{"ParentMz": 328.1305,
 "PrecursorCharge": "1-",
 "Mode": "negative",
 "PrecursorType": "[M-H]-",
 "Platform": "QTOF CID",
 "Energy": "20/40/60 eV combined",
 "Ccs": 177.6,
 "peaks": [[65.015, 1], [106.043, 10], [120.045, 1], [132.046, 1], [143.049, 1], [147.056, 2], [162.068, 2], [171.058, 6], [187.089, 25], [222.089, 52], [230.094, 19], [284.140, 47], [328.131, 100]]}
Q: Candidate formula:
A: C17H19N3O4
Q: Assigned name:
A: 1-{1-[(4-methoxyphenyl)methyl]-1H-pyrazole-4-carbonyl}pyrrolidine-3-carboxylic acid
Q: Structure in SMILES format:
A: COc1ccc(Cn2cc(C(=O)N3CCC(C(=O)O)C3)cn2)cc1
